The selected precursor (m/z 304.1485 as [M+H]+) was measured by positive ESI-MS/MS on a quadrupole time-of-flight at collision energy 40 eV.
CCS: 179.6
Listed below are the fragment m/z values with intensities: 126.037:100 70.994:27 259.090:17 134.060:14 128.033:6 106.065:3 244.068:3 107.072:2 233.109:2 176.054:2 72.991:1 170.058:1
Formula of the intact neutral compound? C16H21N3OS
Report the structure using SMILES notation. CCNC(=O)c1ccc(NCc2csc(CC)n2)c(C)c1
